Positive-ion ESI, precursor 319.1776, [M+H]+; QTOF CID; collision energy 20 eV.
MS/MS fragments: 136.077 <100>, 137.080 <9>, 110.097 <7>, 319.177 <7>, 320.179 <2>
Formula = C16H22N4O3
Fragments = 136.077 C8H10NO+, 110.097 C7H12N+
Smiles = Cc1cc(C(=O)NC2COCC2Oc2cnn(C)c2)c(C)n1C
